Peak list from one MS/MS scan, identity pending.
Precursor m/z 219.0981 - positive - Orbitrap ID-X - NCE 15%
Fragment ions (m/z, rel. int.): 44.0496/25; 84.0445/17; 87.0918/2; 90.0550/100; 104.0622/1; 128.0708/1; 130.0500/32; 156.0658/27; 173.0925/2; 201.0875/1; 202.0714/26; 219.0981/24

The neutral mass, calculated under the [M+H]+ assumption, is 219.0981 - 1.0073 = 218.0908 Da.
5 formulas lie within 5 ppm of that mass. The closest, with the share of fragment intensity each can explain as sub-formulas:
C14H12F2 +0.5 ppm, 1%
C9H18N2S2 -1.5 ppm, 12%
C8H14N2O5 +2.5 ppm, 99%
C9H10N6O -3.6 ppm, 19%
C11H13F3O -4.7 ppm, 1%
The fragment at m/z 90.0550 argues against C9H10N6O, since only C8H14N2O5 gives a fit, namely C3H8NO2+.
The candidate C8H14N2O5 wins on explained fragment intensity; error +2.5 ppm, RDBE 3.
Formulas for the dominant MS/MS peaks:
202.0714 C8H12NO5+, loss of ammonia (H3N)
156.0658 C7H10NO3+, loss of CH5NO2
130.0500 C5H8NO3+, loss of C3H7NO2
90.0550 C3H8NO2+, loss of pyroglutamic acid (C5H7NO3)
84.0445 C4H6NO+, loss of C4H9NO4
44.0496 C2H6N+, loss of C6H9NO5
For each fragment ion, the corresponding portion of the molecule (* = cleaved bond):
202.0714 *C(CCC(=O)NC(C)C(=O)O)C(=O)O
Which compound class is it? Carboxylic acids and derivatives / Amino acids, peptides, and analogues
Structure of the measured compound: Gamma-Glutamylalanine, C8H14N2O5, C(=O)(O)C(N)CCC(=O)NC(C)C(=O)O.
